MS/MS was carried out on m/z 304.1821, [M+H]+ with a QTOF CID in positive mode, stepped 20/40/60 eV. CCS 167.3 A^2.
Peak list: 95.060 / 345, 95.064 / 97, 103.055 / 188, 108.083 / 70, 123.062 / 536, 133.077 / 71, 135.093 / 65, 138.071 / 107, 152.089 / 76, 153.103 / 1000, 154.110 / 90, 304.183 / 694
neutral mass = 303.1747
fragments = 153.103 C8H13N2O+; 138.071 C8H9FN+; 123.062 C8H8F+; 103.055 C8H7+; 95.060 C5H7N2+
formula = C17H22FN3O
groups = secondary amine; benzene ring; pyrazole; aryl fluoride
smiles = CC(NCC1CCOC1c1cnn(C)c1)c1cccc(F)c1
